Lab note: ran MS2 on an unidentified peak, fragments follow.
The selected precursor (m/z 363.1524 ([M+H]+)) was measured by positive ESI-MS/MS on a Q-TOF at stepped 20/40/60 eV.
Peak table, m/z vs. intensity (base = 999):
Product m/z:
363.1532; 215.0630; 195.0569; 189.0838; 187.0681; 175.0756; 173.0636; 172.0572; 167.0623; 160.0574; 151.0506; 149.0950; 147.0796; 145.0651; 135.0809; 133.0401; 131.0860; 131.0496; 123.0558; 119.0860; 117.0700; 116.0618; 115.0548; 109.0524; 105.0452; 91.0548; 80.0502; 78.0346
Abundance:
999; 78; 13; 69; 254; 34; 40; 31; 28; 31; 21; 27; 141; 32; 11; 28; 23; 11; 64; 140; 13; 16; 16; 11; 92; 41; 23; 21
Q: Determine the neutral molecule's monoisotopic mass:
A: 362.1442
Q: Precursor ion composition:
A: C19H21F2N2O3+
Q: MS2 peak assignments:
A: 187.0681 C8H9F2N2O+, 147.0796 C10H11O+, 119.0860 C9H11+
Q: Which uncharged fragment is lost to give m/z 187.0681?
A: C11H12O2
Q: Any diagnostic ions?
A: 91.0548 = benzyl/tropylium
Q: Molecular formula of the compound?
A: C19H20F2N2O3
Q: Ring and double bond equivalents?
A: 10
Q: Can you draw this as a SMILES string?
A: Cc1cc2c(cc1C)OC(C(=O)NCc1ccnc(OCC(F)F)c1)C2
Q: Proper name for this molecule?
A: N-{[2-(2,2-difluoroethoxy)pyridin-4-yl]methyl}-5,6-dimethyl-2,3-dihydro-1-benzofuran-2-carboxamide
